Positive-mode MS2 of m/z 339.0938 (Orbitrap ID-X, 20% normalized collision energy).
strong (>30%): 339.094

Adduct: [M+H]+
What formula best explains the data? C14H18N4O2S2
